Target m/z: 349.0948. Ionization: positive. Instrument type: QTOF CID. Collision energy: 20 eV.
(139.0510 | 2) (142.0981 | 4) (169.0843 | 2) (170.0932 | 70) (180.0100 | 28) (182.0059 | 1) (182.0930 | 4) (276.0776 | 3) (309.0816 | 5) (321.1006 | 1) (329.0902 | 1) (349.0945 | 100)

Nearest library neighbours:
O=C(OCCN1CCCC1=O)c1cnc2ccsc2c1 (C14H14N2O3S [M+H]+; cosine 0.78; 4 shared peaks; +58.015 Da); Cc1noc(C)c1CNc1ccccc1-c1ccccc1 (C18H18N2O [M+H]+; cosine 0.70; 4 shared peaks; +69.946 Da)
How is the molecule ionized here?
[M+H]+
From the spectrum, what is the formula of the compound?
C13H15F3N4O2S
Interpreted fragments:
309.0816 C13H14FN4O2S+, 182.0930 C8H12N3O2+, 180.0100 C6H5F3NS+, 170.0932 C7H12N3O2+, 142.0981 C6H12N3O+
Top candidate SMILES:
Cc1nc(C(F)(F)F)c(CN2CCN3C(=O)C(=O)NCC3C2)s1
Any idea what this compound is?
8-{[2-methyl-4-(trifluoromethyl)-1,3-thiazol-5-yl]methyl}-octahydro-1H-[1,4]diazino[1,2-a]pyrazine-3,4-dione
